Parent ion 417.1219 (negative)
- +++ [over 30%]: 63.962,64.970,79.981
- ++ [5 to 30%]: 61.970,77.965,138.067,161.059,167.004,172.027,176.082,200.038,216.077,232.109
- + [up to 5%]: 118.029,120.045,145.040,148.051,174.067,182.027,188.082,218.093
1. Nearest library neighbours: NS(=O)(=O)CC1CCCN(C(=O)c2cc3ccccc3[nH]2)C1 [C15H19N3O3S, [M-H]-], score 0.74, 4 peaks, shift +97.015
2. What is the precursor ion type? [M-H]-
3. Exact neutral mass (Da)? 418.1311
4. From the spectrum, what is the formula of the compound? C19H22N4O5S
5. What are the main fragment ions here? 216.077 C11H10N3O2-; 176.082 C9H10N3O-; 138.067 C6H8N3O-; 79.981 H2NO2S-; 77.965 NO2S-; 64.970 HO2S-; 63.962 O2S-; 61.970 NOS-
6. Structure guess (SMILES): COc1ccccc1CNS(=O)(=O)c1cc(-c2[nH]ncc2C(=O)N(C)C)oc1C
7. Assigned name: 5-(4-{[(2-METHOXYPHENYL)METHYL]SULFAMOYL}-5-METHYLFURAN-2-YL)-N,N-DIMETHYL-1H-PYRAZOLE-4-CARBOXAMIDE
8. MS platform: Orbitrap ID-X
9. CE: 60% (normalized)
